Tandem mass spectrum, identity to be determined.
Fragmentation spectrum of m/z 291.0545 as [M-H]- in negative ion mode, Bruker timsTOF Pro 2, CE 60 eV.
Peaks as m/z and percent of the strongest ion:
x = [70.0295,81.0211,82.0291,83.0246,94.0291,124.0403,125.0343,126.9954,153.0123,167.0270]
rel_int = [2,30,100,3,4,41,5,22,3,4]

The [M-H]- assignment implies a neutral mass of 291.0545 + 1.0073 = 292.0618 Da.
Formula: C14H13ClN2O3, +1.0 ppm, RDBE 9 (one of 61 candidates at 10 ppm).
Taking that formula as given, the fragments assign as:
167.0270 C9H8ClO-, loss of C5H4N2O2
126.9954 C6H4ClO-, loss of C8H8N2O2
125.0343 C5H5N2O2-, loss of C9H7ClO
124.0403 C6H6NO2-, loss of C8H6ClNO
82.0291 C4H4NO-, loss of C10H8ClNO2
Fragments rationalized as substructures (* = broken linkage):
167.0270 *C1COc2ccc(Cl)cc2C1
126.9954 *Oc1ccc(Cl)cc1*
125.0343 *C(=O)Nc1cnoc1C
82.0291 *c1cnoc1C
Here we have 6-chloro-N-(5-methyl-1,2-oxazol-4-yl)-3,4-dihydro-2H-1-benzopyran-3-carboxamide, C14H13ClN2O3, whose SMILES is Cc1oncc1NC(=O)C1COc2ccc(Cl)cc2C1.
